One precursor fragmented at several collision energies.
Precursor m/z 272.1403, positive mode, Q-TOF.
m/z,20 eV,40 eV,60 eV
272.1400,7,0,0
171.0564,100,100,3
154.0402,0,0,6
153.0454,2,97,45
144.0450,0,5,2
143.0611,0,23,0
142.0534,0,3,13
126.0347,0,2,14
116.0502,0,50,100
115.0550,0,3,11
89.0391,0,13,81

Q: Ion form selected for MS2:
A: [M+H-CH3OH]+
Q: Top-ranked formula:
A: C16H21N3O3
Q: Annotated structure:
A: COc1cc(CN2CCOC(c3nnc(C)o3)C2)ccc1C
